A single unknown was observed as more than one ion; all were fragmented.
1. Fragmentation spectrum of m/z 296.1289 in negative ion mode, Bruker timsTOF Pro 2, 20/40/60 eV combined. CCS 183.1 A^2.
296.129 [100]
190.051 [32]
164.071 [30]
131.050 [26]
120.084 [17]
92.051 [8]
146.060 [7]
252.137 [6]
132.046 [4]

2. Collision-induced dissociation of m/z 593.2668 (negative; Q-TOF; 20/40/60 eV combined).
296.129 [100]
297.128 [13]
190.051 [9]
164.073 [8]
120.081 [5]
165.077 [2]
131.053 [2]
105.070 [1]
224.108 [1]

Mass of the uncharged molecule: 297.1362 from 296.1289 as [M-H]-, 297.1370 from 593.2668 as [2M-H]-.
- Best-fit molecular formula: C18H19NO3
- Main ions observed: from the [2M-H]- precursor, 296.129 C18H18NO3-; 190.051 C10H8NO3-; 164.073 C9H10NO2-; 120.081 C8H10N-
- Molecular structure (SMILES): c1cc(NC(=O)Cc2ccc(C)cc2)ccc1CCC(=O)O
